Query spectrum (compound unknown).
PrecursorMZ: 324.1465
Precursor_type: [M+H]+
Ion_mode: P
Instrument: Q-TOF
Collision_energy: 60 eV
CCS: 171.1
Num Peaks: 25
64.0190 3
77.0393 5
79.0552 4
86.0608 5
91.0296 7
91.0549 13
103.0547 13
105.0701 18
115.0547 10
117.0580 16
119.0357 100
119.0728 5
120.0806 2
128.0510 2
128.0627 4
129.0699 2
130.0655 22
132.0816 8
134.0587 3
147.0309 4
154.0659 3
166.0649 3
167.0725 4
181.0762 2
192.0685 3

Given [M+H]+, one obtains M = 324.1465 - 1.0073 = 323.1392 Da.
formula_candidates=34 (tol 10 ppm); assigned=C17H17N5O2; error=+3.1 ppm; rdbe=12
Identify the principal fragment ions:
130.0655 C9H8N+, loss of C8H10N4O2
119.0357 C5H3N4+, loss of C12H15NO2
117.0580 C8H7N+, loss of C9H11N4O2
115.0547 C9H7+, loss of C8H11N5O2
105.0701 C8H9+, loss of C9H9N5O2
103.0547 C8H7+, loss of C9H11N5O2
91.0549 C7H7+, loss of C10H11N5O2; benzyl/tropylium
The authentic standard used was 2-phenyl-4-{1H-[1,2,3]triazolo[4,5-b]pyridine-5-carbonyl}-1,4-oxazepane, C17H17N5O2, SMILES n1nc2nc(C(=O)N3CCCOC(c4ccccc4)C3)ccc2[nH]1.
